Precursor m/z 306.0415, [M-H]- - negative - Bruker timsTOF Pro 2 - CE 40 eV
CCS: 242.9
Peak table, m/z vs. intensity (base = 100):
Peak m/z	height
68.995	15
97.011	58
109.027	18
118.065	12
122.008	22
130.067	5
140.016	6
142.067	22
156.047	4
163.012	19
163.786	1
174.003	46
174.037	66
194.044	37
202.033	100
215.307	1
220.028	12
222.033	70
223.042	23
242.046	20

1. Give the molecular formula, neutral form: C12H12F3NO3S
2. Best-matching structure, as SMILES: Cc1cscc1C(=O)N1CCC(C(=O)O)(C(F)(F)F)C1
3. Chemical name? 1-(4-methylthiophene-3-carbonyl)-3-(trifluoromethyl)pyrrolidine-3-carboxylic acid
